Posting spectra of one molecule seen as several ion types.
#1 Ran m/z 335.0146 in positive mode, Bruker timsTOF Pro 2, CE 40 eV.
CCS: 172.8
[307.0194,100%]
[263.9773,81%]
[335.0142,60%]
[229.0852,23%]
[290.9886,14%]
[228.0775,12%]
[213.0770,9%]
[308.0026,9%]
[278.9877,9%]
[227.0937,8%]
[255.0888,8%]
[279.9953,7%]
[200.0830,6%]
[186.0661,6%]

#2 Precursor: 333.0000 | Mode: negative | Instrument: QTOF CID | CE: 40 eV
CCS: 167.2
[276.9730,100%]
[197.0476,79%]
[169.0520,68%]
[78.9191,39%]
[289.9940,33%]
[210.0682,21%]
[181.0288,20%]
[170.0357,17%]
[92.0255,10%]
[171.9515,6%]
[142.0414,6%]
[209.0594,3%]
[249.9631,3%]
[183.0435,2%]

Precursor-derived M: 334.0073 from 335.0146 as [M+H]+, 334.0073 from 333.0000 as [M-H]-.
Assigned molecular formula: C13H11BrN4O2. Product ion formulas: from the [M-H]- precursor, 289.9940 C12H9BrN3O-; 276.9730 C10H6BrN4O-; 197.0476 C10H5N4O-; 169.0520 C9H5N4-; 78.9191 Br-. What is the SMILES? c1(Nc2ncncc2Br)ccc2c(c1)NC(=O)C(C)O2.
